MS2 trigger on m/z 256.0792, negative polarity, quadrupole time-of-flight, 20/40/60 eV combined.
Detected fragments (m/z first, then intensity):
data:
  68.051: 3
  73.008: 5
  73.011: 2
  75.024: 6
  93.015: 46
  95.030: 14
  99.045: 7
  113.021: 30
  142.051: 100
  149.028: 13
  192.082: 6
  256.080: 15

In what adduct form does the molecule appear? [M-H]-
Provide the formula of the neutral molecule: C12H13F2NO3
Contained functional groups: carboxylic acid, amide, benzene ring, aryl fluoride
Please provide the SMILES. CC(C)C(NC(=O)c1c(F)cccc1F)C(=O)O
Compound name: (2S)-2-[(2,6-difluorophenyl)formamido]-3-methylbutanoic acid
